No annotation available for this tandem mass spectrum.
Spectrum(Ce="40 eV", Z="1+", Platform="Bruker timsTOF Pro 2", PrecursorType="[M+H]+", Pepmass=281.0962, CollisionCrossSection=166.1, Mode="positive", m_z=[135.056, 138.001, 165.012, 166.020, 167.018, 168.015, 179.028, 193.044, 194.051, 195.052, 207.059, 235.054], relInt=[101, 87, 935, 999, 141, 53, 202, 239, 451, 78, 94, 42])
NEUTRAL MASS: 280.0882
FRAGMENTS: 194.051 C9H10N2OS+, 193.044 C9H9N2OS+, 179.028 C8H7N2OS+, 166.020 C7H6N2OS+, 165.012 C7H5N2OS+
FORMULA: C13H16N2O3S
GROUPS: ester, thioether, benzene ring, imidazole
SMILES: CCOc1ccc2nc(SCC(=O)OCC)[nH]c2c1
